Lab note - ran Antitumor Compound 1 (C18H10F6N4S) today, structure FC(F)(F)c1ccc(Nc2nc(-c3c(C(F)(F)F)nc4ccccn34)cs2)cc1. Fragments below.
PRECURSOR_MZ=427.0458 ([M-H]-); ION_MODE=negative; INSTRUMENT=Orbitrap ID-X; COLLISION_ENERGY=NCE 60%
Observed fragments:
|| Peak m/z || RelativeIntensity || Ion ||
|| 165.0268 || 8.0 || C8H3F2N2- ||
|| 185.0330 || 100.0 || C8H4F3N2- ||
|| 220.9987 || 2.1 || C10H3F2N2S- ||
|| 241.0052 || 8.5 || C10H4F3N2S- ||
